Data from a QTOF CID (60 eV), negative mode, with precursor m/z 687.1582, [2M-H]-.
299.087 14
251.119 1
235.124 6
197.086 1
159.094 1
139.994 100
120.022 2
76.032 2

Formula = C17H16N2O4S
Precursor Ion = C34H31N4O8S2-
Groups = carboxylic acid, aniline nitrogen, nitrile, sulfonamide, benzene ring
Smiles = Cc1ccc(N(CCC#N)S(=O)(=O)c2ccc(C(=O)O)cc2)cc1
Name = 4-[(2-cyanoethyl)(4-methylphenyl)sulfamoyl]benzoic acid
